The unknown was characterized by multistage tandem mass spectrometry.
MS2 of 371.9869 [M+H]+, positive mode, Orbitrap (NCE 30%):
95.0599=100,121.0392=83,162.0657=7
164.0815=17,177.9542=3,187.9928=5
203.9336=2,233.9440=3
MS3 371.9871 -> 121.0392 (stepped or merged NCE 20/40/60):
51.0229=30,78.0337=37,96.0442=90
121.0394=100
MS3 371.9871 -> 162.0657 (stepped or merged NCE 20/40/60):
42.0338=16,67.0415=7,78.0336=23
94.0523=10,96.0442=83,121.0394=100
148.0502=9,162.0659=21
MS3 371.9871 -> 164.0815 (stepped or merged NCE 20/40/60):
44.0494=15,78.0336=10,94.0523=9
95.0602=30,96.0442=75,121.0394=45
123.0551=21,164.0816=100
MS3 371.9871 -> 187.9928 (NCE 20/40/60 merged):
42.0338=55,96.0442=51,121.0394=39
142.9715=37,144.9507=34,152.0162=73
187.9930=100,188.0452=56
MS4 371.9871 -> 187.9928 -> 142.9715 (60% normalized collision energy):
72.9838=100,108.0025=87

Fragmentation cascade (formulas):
C13H11ClN3O4S2+ -(C7H6ClNO3S2)-> C6H5N2O+
C13H11ClN3O4S2+ -(C5H3ClO3S2)-> C8H8N3O+
C13H11ClN3O4S2+ -(C5HClO3S2)-> C8H10N3O+
C13H11ClN3O4S2+ -(C6H4N2O3S)-> C7H7ClNOS+ -(CH3NO)-> C6H4ClS+
FORMULA: C13H10ClN3O4S2
CLASS: Organic acids and derivatives > Carboxylic acids and derivatives > Amino acids, peptides, and analogues
SMILES: CN1C(C(=O)Nc2ccccn2)=C(O)c2sc(Cl)cc2S1(=O)=O
NAME: Lornoxicam
